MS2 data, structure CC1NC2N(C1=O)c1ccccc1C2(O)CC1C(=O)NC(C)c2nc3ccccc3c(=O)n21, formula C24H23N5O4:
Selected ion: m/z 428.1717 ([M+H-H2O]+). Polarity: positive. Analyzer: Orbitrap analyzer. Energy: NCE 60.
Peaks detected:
130.0651  15 C9H8N+
144.0809  16 C10H10N+
154.0652  11 C11H8N+
169.0762  4 C11H9N2+
171.0919  100 C11H11N2+
188.0821  7 C10H10N3O+
199.0867  5 C12H11N2O+
